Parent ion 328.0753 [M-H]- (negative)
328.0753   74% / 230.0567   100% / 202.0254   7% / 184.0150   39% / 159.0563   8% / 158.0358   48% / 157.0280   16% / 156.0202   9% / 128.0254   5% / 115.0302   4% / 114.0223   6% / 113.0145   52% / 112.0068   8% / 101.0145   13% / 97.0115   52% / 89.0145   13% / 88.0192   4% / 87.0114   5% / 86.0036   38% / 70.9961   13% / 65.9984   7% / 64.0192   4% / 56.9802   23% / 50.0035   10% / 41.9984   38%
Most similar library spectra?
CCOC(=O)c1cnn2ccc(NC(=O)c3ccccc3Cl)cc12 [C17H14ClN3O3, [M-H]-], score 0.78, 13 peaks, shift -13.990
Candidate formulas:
C16H15N3O3S (-2.5 ppm), C8H14ClF2N7O3 (+3.4 ppm), C16H12FN3O4 (+4.2 ppm); 38 CHNOPSFCl formulas within 5 ppm
What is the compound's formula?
C16H15N3O3S
Structurally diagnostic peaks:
41.9984 = cyanate
Number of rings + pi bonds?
11
Resolved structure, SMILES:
CCOC(=O)c1cnn2ccc(NC(=O)c3cc(C)cs3)cc12
Instrument:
Orbitrap ID-X, MSn scans merged into one pseudo-MS2
Energy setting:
NCE 20/40/45/60 merged
